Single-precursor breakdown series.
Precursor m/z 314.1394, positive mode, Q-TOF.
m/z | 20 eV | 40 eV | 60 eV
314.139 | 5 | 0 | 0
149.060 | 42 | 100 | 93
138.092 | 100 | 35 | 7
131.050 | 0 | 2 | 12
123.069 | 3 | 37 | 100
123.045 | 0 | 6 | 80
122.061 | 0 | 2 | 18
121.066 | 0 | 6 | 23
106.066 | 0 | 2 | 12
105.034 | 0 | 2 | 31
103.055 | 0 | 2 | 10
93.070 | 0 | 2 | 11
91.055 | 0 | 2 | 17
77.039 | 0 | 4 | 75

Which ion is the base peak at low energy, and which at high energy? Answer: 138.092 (C8H12NO+) and 123.069 (C7H9NO+), respectively.
1. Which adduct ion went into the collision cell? [M+H]+
2. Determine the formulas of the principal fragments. 149.060 C9H9O2+; 138.092 C8H12NO+; 131.050 C9H7O+; 123.069 C7H9NO+; 123.045 C7H7O2+; 122.061 C7H8NO+; 121.066 C8H9O+; 106.066 C7H8N+
3. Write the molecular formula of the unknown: C18H19NO4
4. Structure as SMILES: c1(OC)ccc(C)cc1NC(=O)Cc1ccc2c(c1)OCCO2
